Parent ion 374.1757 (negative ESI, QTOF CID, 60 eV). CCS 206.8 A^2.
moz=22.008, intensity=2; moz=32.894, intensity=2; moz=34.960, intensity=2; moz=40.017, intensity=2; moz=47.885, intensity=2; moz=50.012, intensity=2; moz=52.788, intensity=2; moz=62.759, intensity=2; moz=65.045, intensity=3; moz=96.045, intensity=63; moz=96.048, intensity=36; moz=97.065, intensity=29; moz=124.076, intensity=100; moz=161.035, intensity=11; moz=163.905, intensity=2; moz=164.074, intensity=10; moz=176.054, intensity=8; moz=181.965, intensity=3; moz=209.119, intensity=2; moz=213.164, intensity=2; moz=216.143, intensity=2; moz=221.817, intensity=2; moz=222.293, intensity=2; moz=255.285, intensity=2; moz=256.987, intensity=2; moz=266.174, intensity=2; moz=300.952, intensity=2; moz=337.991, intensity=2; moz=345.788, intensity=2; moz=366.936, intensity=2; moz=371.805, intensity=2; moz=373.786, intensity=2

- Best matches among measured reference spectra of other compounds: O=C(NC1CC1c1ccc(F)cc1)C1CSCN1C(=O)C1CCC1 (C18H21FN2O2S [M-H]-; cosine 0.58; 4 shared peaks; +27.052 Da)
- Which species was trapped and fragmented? [M-H]-
- What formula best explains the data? C16H29N3O5S
- Which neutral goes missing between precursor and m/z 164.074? C10H14N2O3
- Annotated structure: CCCN(CCC)S(=O)(=O)N1CCN(C(=O)C2(C(=O)O)CCC2)CC1
- Library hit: 1-[4-(dipropylsulfamoyl)piperazine-1-carbonyl]cyclobutane-1-carboxylic acid
